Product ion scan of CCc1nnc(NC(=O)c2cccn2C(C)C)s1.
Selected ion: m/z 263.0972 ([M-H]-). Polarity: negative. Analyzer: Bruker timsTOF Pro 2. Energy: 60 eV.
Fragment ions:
Intense, 30-100% | 66.0352	108.0819	134.0356
Moderate, 5-30% | 91.0300	146.0357	176.0827
Faint, 0-5% | 92.0500	133.0270
Ion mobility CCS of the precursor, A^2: 165.7
